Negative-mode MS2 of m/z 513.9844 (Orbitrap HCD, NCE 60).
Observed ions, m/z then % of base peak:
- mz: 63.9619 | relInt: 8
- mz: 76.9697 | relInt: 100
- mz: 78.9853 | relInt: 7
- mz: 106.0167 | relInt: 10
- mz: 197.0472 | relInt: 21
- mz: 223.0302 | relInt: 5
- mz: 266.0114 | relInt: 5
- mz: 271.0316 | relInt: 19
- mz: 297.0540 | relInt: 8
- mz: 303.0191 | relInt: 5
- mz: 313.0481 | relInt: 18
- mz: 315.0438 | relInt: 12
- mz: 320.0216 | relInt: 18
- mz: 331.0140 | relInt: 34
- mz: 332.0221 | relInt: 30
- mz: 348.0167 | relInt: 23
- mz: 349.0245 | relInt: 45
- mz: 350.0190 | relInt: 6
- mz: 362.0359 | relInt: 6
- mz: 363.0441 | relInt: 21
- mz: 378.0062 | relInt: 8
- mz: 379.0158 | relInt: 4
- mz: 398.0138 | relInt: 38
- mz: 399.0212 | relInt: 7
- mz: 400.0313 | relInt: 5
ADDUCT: [M-H]-
FORMULA: C20H13Cl2F2N3O5S
FRAGMENTS: 400.0313 C19H9ClF2N3O3-; 399.0212 C19H12ClN2O4S-; 78.9853 CH3O2S-; 76.9697 CHO2S-; 63.9619 O2S-
SMILES: c12oc3ccc(NS(C)(=O)=O)cc3c1c(C(=O)Nc1c(Cl)cncc1Cl)ccc2OC(F)F
NAME: Oglemilast
